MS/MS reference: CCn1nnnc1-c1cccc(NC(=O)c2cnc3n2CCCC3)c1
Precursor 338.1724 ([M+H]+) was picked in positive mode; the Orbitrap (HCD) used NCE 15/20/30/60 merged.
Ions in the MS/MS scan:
mz,intensity
81.0446,38
82.0524,19
94.0650,6
117.0446,3
121.0759,8
122.0838,3
123.0916,59
125.0344,13
149.0709,90
167.0815,34
267.1241,14
282.1351,7
295.1556,3
310.1661,100
338.1721,82
